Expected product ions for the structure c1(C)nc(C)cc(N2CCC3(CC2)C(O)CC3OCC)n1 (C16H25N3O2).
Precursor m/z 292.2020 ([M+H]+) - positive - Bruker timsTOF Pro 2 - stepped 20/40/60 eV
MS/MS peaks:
INTENSE: m/z 220.145 [C12H18N3O+],292.203 [C16H26N3O2+]
MODERATE: m/z 108.068 [C6H8N2+],109.076 [C6H9N2+],136.087 [C7H10N3+],190.134 [C11H16N3+],191.133,248.176 [C14H22N3O+]
FAINT: m/z 124.087 [C6H10N3+],202.134 [C12H16N3+]
